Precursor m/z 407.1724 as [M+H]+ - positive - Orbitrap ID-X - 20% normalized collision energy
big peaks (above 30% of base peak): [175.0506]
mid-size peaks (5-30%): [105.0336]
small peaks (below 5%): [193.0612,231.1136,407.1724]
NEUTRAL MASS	406.1641
CANDIDATE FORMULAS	C20H27FN4S2 (-2.4 ppm), C22H22N4O4 (+2.5 ppm), C13H32FN4O3PS2 (+3.4 ppm), C12H28F2N6O3S2 (+4.6 ppm), C18H28ClFN2O5 (-4.8 ppm); 68 CHNOPSFCl formulas within 5 ppm
FORMULA	C22H22N4O4
FRAGMENTS	175.0506 C9H7N2O2+, 105.0336 C7H5O+
DIAGNOSTIC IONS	105.0336 = benzoyl
RDBE	14
GROUPS	amide; ketone; methoxy; benzene ring; pyridine; piperazine
SMILES	COc1ccnc2[nH]cc(C(=O)C(=O)N3CCN(C(=O)c4ccccc4)CC3C)c12
